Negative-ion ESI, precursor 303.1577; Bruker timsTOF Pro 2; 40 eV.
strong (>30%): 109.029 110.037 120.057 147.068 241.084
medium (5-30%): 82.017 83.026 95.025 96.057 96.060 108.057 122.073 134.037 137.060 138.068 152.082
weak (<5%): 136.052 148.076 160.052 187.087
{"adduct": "[M-H]-", "neutral_mass": "304.1648", "formula": "C14H20N6O2", "fragments": "241.084 C11H9N6O-, 147.068 C7H7N4-, 138.068 C6H8N3O-, 134.037 C6H4N3O-, 122.073 C6H8N3-, 120.057 C6H6N3-, 110.037 C4H4N3O-, 96.057 C4H6N3-", "smiles": "CCOc1cncc(N2CC(OC)CC2c2nc(C)n[nH]2)n1"}
